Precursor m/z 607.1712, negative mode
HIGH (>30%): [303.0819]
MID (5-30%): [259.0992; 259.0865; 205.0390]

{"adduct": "[2M-H]-", "formula": "C15H16N2O3S", "precursor_ion": "C30H31N4O6S2-", "rdbe": "9", "instrument": "Bruker timsTOF Pro 2", "collision_energy": "40 eV", "ccs": "233.7"}
